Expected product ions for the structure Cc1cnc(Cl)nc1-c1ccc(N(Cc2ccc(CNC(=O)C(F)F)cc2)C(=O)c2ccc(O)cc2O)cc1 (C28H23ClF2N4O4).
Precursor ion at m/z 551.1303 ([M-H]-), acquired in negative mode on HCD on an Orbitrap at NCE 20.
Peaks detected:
91.019 = 3 "C6H3O-"
135.009 = 100 "C7H3O3-"
153.019 = 63
